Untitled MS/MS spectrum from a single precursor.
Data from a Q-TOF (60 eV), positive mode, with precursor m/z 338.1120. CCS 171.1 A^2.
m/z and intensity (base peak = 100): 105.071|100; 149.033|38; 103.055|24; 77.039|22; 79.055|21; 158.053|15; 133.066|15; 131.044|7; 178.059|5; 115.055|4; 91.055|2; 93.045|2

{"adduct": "[M+H]+", "formula": "C16H14F3N3O2", "name": "N-{[5-(trifluoromethyl)pyrimidin-2-yl]methyl}-3,4-dihydro-2H-1-benzopyran-3-carboxamide", "smiles": "O=C(NCc1ncc(C(F)(F)F)cn1)C1COc2ccccc2C1"}
